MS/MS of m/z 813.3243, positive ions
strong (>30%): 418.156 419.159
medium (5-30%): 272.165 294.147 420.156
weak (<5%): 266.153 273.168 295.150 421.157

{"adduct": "[2M+Na]+", "neutral_mass": "395.1667", "formula": "C22H25N3O2S", "fragments": "418.156 C22H25N3NaO2S+", "groups": "amide; benzene ring; pyrrolidine; thiophene", "name": "1-[2-(1-phenylpropyl)pyrrolidin-1-yl]-3-[3-(thiophen-2-yl)-1,2,4-oxadiazol-5-yl]propan-1-one", "smiles": "CCC(c1ccccc1)C1CCCN1C(=O)CCc1nc(-c2cccs2)no1", "instrument": "Bruker timsTOF Pro 2", "collision_energy": "stepped 20/40/60 eV", "ccs": "266.6"}
